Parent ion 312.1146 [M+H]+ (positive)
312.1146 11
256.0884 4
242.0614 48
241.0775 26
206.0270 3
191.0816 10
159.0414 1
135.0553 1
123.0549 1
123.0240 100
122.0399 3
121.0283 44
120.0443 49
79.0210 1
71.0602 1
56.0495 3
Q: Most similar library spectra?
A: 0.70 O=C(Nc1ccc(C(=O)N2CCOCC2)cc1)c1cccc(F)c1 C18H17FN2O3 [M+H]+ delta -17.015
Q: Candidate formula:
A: C17H14FN3O2
Q: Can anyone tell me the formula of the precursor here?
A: C17H15FN3O2+
Q: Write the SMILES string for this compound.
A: CCc1nnc(-c2ccc(NC(=O)c3ccc(F)cc3)cc2)o1
Q: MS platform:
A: Orbitrap ID-X
Q: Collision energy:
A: 45% (normalized)
